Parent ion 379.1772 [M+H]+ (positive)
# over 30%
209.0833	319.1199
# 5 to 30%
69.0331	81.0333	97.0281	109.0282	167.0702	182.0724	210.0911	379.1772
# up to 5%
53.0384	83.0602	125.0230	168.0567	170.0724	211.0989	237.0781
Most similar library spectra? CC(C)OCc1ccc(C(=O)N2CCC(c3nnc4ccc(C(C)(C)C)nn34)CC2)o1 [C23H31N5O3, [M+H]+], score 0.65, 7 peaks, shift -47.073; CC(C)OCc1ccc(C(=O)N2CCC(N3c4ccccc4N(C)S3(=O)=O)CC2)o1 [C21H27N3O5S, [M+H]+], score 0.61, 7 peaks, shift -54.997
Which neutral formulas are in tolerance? C18H31FO3S2 (+0.2 ppm), C18H23FN4O4 (-1.1 ppm), C17H27FO8 (+2.5 ppm), C13H26F4N4O2S (-3.5 ppm); 45 CHNOPSFCl formulas within 5 ppm
Empirical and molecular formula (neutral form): C18H23FN4O4
What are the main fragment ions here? 319.1199 C15H16FN4O3+, 209.0833 C9H10FN4O+, 81.0333 C5H5O+
Compound: 5-fluoro-6-methyl-2-(4-{5-[(propan-2-yloxy)methyl]furan-2-carbonyl}piperazin-1-yl)-3,4-dihydropyrimidin-4-one
What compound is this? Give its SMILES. Cc1nc(N2CCN(C(=O)c3ccc(COC(C)C)o3)CC2)[nH]c(=O)c1F
MS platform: Orbitrap ID-X, MSn scans merged into one pseudo-MS2
CE: stepped or merged NCE 15/20/40/60
